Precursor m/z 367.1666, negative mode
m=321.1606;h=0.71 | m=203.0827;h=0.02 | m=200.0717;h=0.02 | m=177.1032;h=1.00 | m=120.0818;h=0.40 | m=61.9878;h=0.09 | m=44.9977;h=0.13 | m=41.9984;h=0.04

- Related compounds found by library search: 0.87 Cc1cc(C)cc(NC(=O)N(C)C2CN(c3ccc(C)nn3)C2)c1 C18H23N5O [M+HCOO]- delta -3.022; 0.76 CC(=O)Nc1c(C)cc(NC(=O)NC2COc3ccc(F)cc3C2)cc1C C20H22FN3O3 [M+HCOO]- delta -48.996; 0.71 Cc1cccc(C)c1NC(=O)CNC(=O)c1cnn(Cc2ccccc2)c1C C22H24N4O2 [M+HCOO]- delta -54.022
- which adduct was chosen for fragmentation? [M+HCOO]-
- What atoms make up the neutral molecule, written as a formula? C20H22N2O2
- What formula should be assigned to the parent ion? C21H23N2O4-
- Is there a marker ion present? 41.9984 = cyanate
- Notes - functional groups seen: amide; lactam; benzene ring
- Connectivity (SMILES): Cc1ccc(NC(=O)CN2CC(c3ccccc3)CC2=O)cc1C
- MS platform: Orbitrap ID-X, MSn scans merged into one pseudo-MS2
- Which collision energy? merged NCE 15/20/40/60
